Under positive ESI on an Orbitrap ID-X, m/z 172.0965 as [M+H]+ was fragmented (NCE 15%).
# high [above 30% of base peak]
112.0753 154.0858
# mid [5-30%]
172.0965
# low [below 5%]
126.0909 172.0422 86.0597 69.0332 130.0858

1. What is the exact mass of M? 171.0895
2. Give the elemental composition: C8H13NO3
3. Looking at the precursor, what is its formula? C8H14NO3+
4. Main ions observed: 154.0858 C8H12NO2+; 126.0909 C7H12NO+; 112.0753 C6H10NO+; 86.0597 C4H8NO+
5. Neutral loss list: H2O (water) to 154.0858; CH2O2 (formic acid (or H2O + CO)) to 126.0909; C2H4O2 (acetic acid) to 112.0753
6. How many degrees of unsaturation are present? 3
7. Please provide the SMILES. O=C1CCCN1C(C)CC(=O)O
8. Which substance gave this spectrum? 3-(2-oxopyrrolidin-1-yl)butanoic acid
